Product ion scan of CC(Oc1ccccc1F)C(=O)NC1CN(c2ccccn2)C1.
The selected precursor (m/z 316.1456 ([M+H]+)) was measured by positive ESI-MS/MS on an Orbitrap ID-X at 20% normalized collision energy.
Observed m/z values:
316.145 / 100; 205.121 / 22; 176.118 / 4; 176.081 / 3; 133.076 / 22; 132.068 / 25
